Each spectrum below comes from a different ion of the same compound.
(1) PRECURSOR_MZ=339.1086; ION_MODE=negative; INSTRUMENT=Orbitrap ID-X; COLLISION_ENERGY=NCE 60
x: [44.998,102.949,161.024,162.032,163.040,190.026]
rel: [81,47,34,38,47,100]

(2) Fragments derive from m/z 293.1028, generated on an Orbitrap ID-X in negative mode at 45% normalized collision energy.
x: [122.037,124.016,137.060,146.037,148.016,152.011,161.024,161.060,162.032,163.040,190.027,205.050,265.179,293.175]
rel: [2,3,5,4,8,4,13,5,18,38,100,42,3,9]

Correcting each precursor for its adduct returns 294.1104 from 339.1086 as [M+HCOO]-; 294.1101 from 293.1028 as [M-H]-.
FORMULA	C15H18O6
FRAGMENTS	from the [M-H]- precursor, 205.050 C11H9O4-; 190.027 C10H6O4-; 163.040 C9H7O3-; 162.032 C9H6O3-; 161.024 C9H5O3-
SMILES	COc1cc(O)c2c(=O)oc(CC(O)CC(C)O)cc2c1
NAME	3-(2,4-dihydroxypentyl)-8-hydroxy-6-methoxyisochromen-1-one
